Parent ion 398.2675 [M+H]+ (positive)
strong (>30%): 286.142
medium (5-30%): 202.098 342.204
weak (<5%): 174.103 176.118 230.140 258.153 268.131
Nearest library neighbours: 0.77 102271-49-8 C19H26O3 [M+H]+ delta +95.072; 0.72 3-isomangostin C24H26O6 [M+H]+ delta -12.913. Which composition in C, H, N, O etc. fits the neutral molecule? C21H31N7O. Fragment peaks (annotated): 342.204 C17H24N7O+, 286.142 C13H16N7O+, 268.131 C13H14N7+, 202.098 C11H12N3O+, 176.118 C10H14N3+. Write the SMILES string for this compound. c1(NC(=O)c2cc(C(C)C)nc3c2c(C)nn3C(C)(C)C)ncnn1C(C)(C)C. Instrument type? Bruker timsTOF Pro 2. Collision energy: 40 eV. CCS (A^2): 206.8.
